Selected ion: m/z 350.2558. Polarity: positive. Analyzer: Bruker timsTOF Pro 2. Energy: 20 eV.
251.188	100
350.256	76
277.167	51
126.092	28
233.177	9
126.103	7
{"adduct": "[M+H]+", "candidate_formulas": "C15H32FN5O3 (-1.1 ppm), C18H31N5O2 (+2.1 ppm), C13H29F2N9 (-8.2 ppm); 12 CHNOPSFCl formulas within 10 ppm", "formula": "C18H31N5O2", "fragments": "277.167 C14H21N4O2+, 251.188 C13H23N4O+, 233.177 C13H21N4+, 126.103 C6H12N3+, 126.092 C7H12NO+", "groups": "amide; urea; piperidine; pyrazole", "smiles": "c1c(NC(=O)CC2CCCN(C(=O)NCC(C)C)C2)cnn1C(C)C"}
